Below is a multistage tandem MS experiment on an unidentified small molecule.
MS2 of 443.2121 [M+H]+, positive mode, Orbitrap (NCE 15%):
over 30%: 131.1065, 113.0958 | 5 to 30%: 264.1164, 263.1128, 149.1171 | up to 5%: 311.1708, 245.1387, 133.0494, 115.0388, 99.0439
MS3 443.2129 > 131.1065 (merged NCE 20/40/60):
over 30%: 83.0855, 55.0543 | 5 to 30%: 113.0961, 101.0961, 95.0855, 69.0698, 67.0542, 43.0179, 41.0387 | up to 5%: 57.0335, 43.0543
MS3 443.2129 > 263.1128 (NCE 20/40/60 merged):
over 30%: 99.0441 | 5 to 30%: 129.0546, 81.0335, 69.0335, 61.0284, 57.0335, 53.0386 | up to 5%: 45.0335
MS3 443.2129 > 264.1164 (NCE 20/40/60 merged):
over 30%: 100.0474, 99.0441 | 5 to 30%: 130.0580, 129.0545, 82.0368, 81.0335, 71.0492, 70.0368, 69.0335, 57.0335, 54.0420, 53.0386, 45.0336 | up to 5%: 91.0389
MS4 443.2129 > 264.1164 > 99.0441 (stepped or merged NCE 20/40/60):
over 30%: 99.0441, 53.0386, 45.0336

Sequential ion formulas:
C18H35O12+ -(C11H20O10)-> C7H15O2+
C18H35O12+ -(C7H16O5)-> C11H19O7+
- Predicted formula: C18H34O12
- What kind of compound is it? Lipids and lipid-like molecules > Fatty Acyls > Fatty acyl glycosides
- Identify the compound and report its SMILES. CC(C)C(O)(CO)CCOC1OC(COC2OCC(O)(CO)C2O)C(O)C(O)C1O
